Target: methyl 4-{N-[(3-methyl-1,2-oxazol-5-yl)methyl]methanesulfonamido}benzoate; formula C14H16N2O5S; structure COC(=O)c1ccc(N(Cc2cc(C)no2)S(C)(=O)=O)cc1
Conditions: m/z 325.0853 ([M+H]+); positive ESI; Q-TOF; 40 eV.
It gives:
(82.0296 7) = C4H4NO+,(84.0456 9) = C4H6NO+,(96.0449 36) = C5H6NO+,(104.0506 3) = C7H6N+,(132.0451 100) = C8H6NO+,(135.0448 5) = C8H7O2+,(162.0562 9) = C9H8NO2+,(163.0637 35) = C9H9NO2+,(164.0713 32) = C9H10NO2+,(186.0795 23),(213.0666 4) = C12H9N2O2+,(217.0981 7) = C12H13N2O2+
Collision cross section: 179.9
